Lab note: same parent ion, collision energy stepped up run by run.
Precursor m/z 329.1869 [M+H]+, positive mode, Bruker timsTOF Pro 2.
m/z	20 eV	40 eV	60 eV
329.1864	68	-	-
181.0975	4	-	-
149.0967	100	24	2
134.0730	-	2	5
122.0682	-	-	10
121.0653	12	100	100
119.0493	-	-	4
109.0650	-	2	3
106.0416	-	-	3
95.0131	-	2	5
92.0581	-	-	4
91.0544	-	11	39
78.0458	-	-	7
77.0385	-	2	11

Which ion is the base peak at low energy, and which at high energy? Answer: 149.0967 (C10H13O+) and 121.0653 (C8H9O+), respectively.
Fragment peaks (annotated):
149.0967 C10H13O+; 121.0653 C8H9O+; 91.0544 C7H7+; 77.0385 C6H5+
Formula:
C19H24N2O3
Compound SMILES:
COc1ccc(C(C)CN2CCN(C(=O)c3ccco3)CC2)cc1
